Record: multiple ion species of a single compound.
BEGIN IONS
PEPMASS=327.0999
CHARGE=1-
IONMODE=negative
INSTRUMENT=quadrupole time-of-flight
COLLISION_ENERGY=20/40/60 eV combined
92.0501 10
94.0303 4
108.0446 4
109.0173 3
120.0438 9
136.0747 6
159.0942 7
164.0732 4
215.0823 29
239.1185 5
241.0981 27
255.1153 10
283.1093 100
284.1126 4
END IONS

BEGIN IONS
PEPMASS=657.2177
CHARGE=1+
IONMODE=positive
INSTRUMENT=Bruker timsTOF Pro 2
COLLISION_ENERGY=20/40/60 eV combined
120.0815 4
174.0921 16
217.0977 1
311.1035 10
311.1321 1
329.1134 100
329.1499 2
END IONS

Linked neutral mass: 328.1072 from 327.0999 as [M-H]-; 328.1052 from 657.2177 as [2M+H]+
Formula	C17H16N2O5
Fragments	from the [M-H]- precursor, 283.1093 C16H15N2O3-, 255.1153 C15H15N2O2-, 241.0981 C14H13N2O2-, 215.0823 C12H11N2O2-, 92.0501 C6H6N-
Smiles	CC1CC(NC(=O)c2ccc(C(=O)O)o2)C(=O)N1c1ccccc1
Name	5-[(5-methyl-2-oxo-1-phenylpyrrolidin-3-yl)carbamoyl]furan-2-carboxylic acid
